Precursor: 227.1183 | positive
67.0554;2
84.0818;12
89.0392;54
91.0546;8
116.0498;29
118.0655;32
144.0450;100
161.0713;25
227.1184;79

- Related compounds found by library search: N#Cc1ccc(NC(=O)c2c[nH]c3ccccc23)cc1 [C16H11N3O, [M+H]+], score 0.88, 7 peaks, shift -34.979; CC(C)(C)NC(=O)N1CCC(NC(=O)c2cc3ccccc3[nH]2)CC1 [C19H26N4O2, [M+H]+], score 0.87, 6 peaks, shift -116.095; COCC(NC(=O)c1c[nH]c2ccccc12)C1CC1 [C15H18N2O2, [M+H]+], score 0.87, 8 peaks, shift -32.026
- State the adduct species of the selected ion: [M+H-CH3OH]+
- Monoisotopic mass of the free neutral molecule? 258.1368
- Empirical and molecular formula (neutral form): C15H18N2O2
- Formula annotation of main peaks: 161.0713 C9H9N2O+, 144.0450 C9H6NO+, 118.0655 C8H8N+, 116.0498 C8H6N+, 84.0818 C5H10N+
- Annotated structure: COC1CCCC1NC(=O)c1cc2ccccc2[nH]1
- MS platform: Bruker timsTOF Pro 2
- Energy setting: stepped 20/40/60 eV
- Collision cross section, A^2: 152.4
